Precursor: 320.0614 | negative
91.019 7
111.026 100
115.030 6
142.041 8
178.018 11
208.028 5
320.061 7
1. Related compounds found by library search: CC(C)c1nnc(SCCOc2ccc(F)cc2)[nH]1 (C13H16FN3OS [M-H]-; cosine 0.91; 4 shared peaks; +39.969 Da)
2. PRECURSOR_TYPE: [M-H]-
3. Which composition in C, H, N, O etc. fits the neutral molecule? C15H13ClFN3O2
4. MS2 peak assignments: 208.028 C9H7ClN3O-, 142.041 C8H4N3-, 115.030 C7H3N2-, 111.026 C6H4FO-, 91.019 C6H3O-
5. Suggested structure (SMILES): c1cc(F)ccc1OCC(O)CNc1ncc(C#N)cc1Cl
6. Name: 5-chloro-6-{[3-(4-fluorophenoxy)-2-hydroxypropyl]amino}pyridine-3-carbonitrile
7. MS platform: Bruker timsTOF Pro 2
8. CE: 20/40/60 eV combined
9. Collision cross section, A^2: 172.5
